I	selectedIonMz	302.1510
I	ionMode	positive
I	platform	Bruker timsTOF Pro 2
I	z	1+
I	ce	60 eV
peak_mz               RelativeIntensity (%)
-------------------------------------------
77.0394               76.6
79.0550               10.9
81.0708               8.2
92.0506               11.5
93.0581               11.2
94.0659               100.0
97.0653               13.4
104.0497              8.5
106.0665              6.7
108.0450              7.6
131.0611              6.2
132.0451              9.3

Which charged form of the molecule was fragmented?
[M+H]+
Chemical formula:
C16H19N3O3
Fragmentation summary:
97.0653 C6H9O+; 94.0659 C6H8N+; 77.0394 C6H5+
Signature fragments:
77.0394 = phenyl
Structure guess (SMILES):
C(C(=O)Nc1ccccc1)c1noc(C2CCOCC2C)n1
